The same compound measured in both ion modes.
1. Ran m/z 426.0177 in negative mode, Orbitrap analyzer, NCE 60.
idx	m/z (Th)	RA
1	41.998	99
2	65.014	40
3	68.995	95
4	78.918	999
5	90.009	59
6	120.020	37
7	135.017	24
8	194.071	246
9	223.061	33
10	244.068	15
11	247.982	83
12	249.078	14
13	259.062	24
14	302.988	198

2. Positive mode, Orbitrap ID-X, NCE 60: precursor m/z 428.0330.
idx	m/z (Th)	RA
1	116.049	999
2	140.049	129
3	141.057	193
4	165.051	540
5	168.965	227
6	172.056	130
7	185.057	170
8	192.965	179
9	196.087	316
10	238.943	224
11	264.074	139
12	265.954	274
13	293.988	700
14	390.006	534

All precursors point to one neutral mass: 427.0250 from 426.0177 as [M-H]-, 427.0257 from 428.0330 as [M+H]+.
Formula	C16H13BrF3N5O
Fragments	from the [M+H]+ precursor, 265.954 C7H4BrF3N3+; 238.943 C6H3BrF3N2+; 185.057 C10H8F3+; 165.051 C10H7F2+; 116.049 C8H6N+
Smiles	N#CCNC(=O)c1nn2c(c1Br)NC(c1ccccc1)CC2C(F)(F)F
